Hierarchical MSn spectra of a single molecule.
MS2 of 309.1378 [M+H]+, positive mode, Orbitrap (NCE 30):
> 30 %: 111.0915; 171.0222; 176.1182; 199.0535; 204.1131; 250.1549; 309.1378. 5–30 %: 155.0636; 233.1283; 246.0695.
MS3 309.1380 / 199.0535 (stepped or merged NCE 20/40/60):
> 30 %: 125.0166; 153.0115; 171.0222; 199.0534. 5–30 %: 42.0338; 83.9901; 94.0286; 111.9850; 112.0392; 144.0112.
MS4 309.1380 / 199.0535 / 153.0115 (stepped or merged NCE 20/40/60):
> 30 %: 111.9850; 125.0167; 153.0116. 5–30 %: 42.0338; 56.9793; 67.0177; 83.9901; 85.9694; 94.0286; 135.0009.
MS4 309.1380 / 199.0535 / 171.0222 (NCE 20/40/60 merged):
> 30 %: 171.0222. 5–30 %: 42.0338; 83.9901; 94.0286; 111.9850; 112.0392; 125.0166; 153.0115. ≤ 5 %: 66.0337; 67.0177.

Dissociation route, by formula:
C14H21N4O2S+, minus C6H10N2 gives C8H11N2O2S+, minus C2H6O gives C6H5N2OS+
C14H21N4O2S+, minus C6H10N2 gives C8H11N2O2S+, minus C2H4 gives C6H7N2O2S+
FORMULA	C14H20N4O2S
SMILES	CCOC(=O)C1=C(C)NC(=S)NC1c1cn(CC)nc1C
